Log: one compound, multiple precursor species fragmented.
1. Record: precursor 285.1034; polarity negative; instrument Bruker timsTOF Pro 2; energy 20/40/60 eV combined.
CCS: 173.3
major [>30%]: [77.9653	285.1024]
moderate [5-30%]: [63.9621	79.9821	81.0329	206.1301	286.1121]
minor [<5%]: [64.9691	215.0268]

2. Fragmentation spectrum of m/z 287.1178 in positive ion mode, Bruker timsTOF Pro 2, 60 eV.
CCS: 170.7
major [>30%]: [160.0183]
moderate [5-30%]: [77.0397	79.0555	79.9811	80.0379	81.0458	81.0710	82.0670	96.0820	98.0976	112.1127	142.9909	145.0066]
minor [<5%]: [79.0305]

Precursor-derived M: 286.1107 from 285.1034 as [M-H]-, 286.1105 from 287.1178 as [M+H]+.
Formula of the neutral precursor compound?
C11H18N4O3S
Annotated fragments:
from the [M+H]+ precursor, 160.0183 C4H6N3O2S+, 96.0820 C6H10N+, 80.0379 C4H4N2+, 79.9811 H2NO2S+, 79.0555 C6H7+
Identify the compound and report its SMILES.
CC(C)C1CCN1C(=O)Cn1cc(S(N)(=O)=O)cn1
